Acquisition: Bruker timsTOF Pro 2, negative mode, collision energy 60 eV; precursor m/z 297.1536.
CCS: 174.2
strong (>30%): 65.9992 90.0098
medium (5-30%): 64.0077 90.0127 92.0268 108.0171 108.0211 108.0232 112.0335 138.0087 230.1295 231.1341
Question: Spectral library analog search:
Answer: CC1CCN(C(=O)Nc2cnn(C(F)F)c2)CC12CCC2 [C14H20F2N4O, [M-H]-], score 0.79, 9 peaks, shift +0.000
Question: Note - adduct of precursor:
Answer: [M-H]-
Question: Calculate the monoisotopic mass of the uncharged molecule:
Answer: 298.1605
Question: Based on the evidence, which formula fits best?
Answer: C14H20F2N4O
Question: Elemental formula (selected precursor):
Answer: C14H19F2N4O-
Question: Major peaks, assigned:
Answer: 108.0211 C4H2N3O-; 90.0098 C4N3-; 65.9992 C3NO-
Question: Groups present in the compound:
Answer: urea, piperidine, pyrazole
Question: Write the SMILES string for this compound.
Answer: O=C(Nc1cnn(C(F)F)c1)N1CCC2(CCCC2)CC1
